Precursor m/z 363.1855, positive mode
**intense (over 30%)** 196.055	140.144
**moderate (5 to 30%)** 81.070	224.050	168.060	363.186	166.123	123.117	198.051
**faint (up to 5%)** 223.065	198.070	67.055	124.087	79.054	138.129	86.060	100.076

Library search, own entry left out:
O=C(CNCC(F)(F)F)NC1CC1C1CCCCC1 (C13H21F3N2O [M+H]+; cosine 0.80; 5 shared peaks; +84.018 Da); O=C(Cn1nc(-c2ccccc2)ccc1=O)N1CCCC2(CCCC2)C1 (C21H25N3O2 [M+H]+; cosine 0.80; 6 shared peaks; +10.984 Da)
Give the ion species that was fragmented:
[M+H]+
What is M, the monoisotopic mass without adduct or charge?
362.1776
Which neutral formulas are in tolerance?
C18H26N4O2S (+1.6 ppm), C25H27Cl (-5.3 ppm), C11H23FN10OS (+5.9 ppm), C11H27FN4O8 (-8.5 ppm); 62 CHNOPSFCl formulas within 10 ppm
Formula:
C18H26N4O2S
Structure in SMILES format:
C1CCC2CCCCC2N1C(=O)Cc1csc(N2CCCNC2=O)n1
Which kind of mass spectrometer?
Bruker timsTOF Pro 2
CE:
40 eV
CCS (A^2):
191.1
